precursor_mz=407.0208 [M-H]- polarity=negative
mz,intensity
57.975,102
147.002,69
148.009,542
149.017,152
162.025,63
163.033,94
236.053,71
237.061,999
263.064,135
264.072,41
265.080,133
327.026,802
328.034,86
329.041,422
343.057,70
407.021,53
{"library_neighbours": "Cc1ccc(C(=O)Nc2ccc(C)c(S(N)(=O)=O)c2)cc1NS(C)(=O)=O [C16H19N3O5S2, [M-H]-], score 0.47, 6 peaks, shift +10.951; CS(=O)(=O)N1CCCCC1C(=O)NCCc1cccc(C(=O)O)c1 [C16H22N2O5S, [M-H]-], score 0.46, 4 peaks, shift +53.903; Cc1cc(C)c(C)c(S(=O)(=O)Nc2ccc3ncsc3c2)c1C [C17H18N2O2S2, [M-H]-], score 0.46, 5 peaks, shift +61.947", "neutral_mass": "408.0272", "formula": "C17H16N2O4S3", "precursor_ion": "C17H15N2O4S3-", "groups": "sulfone; aniline nitrogen; sulfonamide; benzene ring; thiazole", "smiles": "CS(=O)(=O)c1nc2ccc(NS(=O)(=O)c3ccc4c(c3)CCC4)cc2s1", "instrument": "Orbitrap ID-X", "collision_energy": "NCE 60"}
